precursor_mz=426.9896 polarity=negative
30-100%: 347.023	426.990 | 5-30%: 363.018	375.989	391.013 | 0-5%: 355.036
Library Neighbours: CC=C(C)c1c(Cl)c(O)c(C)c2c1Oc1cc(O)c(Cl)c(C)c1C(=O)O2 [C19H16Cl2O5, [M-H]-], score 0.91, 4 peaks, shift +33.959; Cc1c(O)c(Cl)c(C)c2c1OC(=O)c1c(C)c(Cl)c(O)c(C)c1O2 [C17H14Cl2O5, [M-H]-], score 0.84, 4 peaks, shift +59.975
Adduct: [M-H]-
Neutral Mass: 427.9985
Formula: C19H15Cl3O5
Class: Depsides and depsidones
Np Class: Polyketides / Aromatic polyketides / Depsidones
Smiles: CC=C(C)c1c(Cl)c(O)c(C)c2c1Oc1c(Cl)c(O)c(Cl)c(C)c1C(=O)O2
Name: Ustin
Instrument: Orbitrap ID-X
Collision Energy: NCE 20
